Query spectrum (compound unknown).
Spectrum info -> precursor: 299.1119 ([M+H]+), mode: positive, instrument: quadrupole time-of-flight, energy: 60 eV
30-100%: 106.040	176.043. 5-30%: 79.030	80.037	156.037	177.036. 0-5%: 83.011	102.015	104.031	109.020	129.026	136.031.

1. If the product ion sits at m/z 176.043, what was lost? C7H9NO
2. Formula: C13H13F3N4O
3. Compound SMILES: n1ccc(N(CC)C(=O)c2ccn(CC(F)(F)F)n2)cc1
